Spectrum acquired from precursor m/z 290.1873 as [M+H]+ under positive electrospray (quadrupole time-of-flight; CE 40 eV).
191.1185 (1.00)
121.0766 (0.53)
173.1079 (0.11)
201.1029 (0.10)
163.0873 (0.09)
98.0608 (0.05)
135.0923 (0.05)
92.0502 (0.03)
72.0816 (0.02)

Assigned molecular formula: C16H23N3O2. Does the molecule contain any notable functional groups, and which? amide, alcohol, pyridine, piperidine, pyrrolidine. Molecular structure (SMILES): C1CCN(c2cccc(C)n2)CC1(O)C(=O)N1CCCC1. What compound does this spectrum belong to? 1-(6-methylpyridin-2-yl)-3-(pyrrolidine-1-carbonyl)piperidin-3-ol.
